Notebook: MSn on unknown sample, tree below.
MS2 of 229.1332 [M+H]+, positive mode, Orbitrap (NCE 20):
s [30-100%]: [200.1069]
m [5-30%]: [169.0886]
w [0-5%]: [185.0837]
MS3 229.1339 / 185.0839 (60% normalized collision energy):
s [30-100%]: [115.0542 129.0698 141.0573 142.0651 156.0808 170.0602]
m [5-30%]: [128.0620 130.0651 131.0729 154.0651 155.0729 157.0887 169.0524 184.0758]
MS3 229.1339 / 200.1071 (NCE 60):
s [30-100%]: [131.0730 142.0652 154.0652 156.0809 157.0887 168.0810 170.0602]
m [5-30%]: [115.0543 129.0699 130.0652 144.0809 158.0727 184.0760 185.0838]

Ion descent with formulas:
C14H17N2O+, minus C2H6N gives C12H11NO+
C14H17N2O+, minus CH3N gives C13H14NO+
FORMULA: C14H16N2O
SMILES: COc1ccc2[nH]cc(C3=CCNCC3)c2c1
